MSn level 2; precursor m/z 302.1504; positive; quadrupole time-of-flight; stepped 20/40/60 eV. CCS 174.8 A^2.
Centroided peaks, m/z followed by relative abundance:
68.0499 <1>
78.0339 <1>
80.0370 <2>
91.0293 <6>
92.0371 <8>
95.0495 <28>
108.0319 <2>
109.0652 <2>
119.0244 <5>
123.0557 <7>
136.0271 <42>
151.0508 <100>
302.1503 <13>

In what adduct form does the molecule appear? [M+H]+
Neutral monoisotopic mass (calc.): 301.1426
Which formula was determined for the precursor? C16H20N3O3+
Give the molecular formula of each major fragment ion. 151.0508 C7H7N2O2+; 136.0271 C6H4N2O2+; 95.0495 C6H7O+
Give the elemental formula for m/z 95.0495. C6H7O+
Fragment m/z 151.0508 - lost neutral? C9H13NO
Predicted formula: C16H19N3O3
Q: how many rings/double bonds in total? 9
What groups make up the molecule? methoxy; urea; pyridine; furan
Deduced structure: c1cc(CN(C(=O)Nc2cccnc2OC)C2CC2)oc1C
